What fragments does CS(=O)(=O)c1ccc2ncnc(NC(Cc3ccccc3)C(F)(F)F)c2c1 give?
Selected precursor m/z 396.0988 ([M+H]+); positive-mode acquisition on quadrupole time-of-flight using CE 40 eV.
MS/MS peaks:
strong (>30%): 396.100 [C18H17F3N3O2S+] 317.114 [C17H14F3N3+]
medium (5-30%): 316.106 [C17H13F3N3+] 285.038 109.046 224.050 153.052 304.037 [C11H9F3N3O2S+]
Collision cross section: 185.4
